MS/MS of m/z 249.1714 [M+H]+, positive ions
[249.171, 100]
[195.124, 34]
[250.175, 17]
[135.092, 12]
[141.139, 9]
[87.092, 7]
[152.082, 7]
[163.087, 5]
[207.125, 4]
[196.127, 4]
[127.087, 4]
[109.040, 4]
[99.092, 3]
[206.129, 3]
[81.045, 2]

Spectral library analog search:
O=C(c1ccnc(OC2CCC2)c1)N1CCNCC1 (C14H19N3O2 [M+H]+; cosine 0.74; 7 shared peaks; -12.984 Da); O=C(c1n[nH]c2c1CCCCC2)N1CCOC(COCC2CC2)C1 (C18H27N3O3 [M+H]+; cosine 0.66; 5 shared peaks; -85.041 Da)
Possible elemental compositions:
C13H20N4O (+1.7 ppm), C10H21FN4O2 (-2.9 ppm), C13H28S2 (+3.5 ppm), C11H25N2O2P (-5.0 ppm), C12H25ClN2O (-5.7 ppm); 6 CHNOPSFCl formulas within 10 ppm
Anyone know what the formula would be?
C13H20N4O
Which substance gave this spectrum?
1-[4-(cyclopropylmethyl)piperazin-1-yl]-2-(1H-pyrazol-1-yl)ethan-1-one
Predicted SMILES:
O=C(Cn1cccn1)N1CCN(CC2CC2)CC1
Instrument:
Bruker timsTOF Pro 2
Collision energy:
20 eV
Collision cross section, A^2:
152.7
